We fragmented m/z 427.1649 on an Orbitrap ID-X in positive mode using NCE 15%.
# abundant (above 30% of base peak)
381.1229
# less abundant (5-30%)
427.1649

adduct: [M+H]+
candidate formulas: C26H22N2O4 (-0.8 ppm), C19H36ClO2PS2 (-1.6 ppm), C16H28FN2O8P (+2.1 ppm), C24H27O5P (-4.7 ppm); 97 CHNOPSFCl formulas within 5 ppm
formula: C26H22N2O4
smiles: CCOC(=O)c1nn(-c2cccc(OC)c2)c(-c2ccccc2)c1C(=O)c1ccccc1
